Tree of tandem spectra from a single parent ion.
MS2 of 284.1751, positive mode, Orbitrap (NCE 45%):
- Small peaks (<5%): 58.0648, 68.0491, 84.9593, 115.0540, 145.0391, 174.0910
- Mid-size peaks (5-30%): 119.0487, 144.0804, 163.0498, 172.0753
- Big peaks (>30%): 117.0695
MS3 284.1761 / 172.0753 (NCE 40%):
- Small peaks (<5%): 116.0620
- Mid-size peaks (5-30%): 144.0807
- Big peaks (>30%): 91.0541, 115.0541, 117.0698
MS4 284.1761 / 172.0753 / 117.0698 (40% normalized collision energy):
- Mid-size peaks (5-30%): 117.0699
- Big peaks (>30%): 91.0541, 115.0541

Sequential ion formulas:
C17H22N3O+, minus C6H12N2 gives C11H10NO+, minus C2HNO gives C9H9+
- PRECURSOR_TYPE: [M+H]+
- Molecular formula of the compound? C17H21N3O
- Suggested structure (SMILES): CCc1cccc(CC(=O)NC2CCCc3cn[nH]c32)c1
